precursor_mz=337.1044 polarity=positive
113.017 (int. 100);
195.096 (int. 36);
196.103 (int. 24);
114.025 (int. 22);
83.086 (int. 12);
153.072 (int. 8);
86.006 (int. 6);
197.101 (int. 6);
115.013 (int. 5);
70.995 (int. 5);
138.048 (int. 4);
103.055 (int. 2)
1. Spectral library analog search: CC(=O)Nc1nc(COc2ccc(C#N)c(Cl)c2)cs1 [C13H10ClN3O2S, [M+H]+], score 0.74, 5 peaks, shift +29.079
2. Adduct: [M+H]+
3. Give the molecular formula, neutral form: C16H20N2O2S2
4. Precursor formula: C16H21N2O2S2+
5. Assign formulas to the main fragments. 196.103 C10H16N2S+, 195.096 C10H15N2S+, 113.017 C4H5N2S+
6. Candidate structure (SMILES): O=S(=O)(Cc1csc(NC2CCCCC2)n1)c1ccccc1
7. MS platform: Bruker timsTOF Pro 2
8. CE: 40 eV
9. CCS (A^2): 180.4
